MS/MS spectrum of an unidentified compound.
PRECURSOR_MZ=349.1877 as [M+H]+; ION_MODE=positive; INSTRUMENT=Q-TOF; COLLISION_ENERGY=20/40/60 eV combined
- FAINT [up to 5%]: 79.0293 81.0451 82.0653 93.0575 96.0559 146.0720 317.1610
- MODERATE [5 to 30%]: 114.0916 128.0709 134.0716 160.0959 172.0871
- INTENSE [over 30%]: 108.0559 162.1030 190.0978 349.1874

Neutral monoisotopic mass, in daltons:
348.1798
Which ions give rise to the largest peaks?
190.0978 C10H12N3O+; 162.1030 C9H12N3+; 160.0959 C7H14NO3+; 134.0716 C7H8N3+; 108.0559 C5H6N3+
Interpret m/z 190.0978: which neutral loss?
C7H13NO3
Best-fit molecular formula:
C17H24N4O4
Calculate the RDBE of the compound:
8
Proposed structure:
COCC1(C(=O)O)CCCN1C(=O)C1CCN(c2cnccn2)CC1
